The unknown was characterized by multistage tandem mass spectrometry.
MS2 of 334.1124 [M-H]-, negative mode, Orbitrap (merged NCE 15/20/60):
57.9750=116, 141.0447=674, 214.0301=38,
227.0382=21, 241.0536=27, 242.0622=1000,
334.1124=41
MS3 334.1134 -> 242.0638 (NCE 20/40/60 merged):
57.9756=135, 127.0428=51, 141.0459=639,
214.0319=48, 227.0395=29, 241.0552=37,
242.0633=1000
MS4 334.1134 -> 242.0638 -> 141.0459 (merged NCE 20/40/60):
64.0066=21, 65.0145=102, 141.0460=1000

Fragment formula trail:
C18H16N5S- -(C6H6N)-> C12H10N4S-
What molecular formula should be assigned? C18H17N5S
Compound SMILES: CCn1c(SCc2cccnc2)nnc1-c1c[nH]c2ccccc12
